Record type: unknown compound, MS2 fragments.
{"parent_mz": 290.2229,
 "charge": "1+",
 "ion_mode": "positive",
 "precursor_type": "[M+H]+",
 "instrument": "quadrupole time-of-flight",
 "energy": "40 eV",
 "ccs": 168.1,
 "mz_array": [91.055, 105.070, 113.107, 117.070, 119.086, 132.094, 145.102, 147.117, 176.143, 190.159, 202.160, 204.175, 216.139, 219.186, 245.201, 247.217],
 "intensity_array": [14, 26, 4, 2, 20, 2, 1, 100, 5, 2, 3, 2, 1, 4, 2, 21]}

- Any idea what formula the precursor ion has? C17H28N3O+
- Annotated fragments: 247.217 C16H27N2+, 147.117 C11H15+, 105.070 C8H9+
- Which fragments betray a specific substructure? 91.055 = benzyl/tropylium
- What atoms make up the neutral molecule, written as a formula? C17H27N3O
- Structure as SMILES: CC(C)c1ccc(CCN2CCCN(C(N)=O)CC2)cc1
